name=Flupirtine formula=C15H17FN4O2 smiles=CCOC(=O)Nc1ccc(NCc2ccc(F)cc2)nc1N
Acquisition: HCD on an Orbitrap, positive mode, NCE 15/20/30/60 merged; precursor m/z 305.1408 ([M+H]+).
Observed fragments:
80.0367 4
83.0289 5
96.0554 2
107.0476 6 C5H5N3+
109.0446 91 C7H6F+
122.0586 22 C5H6N4+
123.0664 19 C5H7N4+
124.0742 27 C5H8N4+
150.0536 36 C6H6N4O+
196.0953 100 C8H12N4O2+
259.0983 3 C13H12FN4O+
305.1405 75 C15H18FN4O2+
